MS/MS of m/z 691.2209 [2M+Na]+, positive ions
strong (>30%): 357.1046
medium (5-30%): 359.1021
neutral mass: 334.1151
formula: C17H19FN2O2S
precursor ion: C34H38F2N4NaO4S2+
instrument: Bruker timsTOF Pro 2
collision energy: 60 eV
ccs: 264.2
